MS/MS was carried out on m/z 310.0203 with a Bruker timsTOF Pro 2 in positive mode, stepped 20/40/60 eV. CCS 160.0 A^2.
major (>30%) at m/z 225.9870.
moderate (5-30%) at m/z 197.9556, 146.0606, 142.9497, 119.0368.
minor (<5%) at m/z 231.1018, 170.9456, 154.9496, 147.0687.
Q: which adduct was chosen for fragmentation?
[M+H]+
What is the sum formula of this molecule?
C12H12BrN3O2
Translate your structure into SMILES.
Cc1nnc(CN2CCOc3ccc(Br)cc32)o1
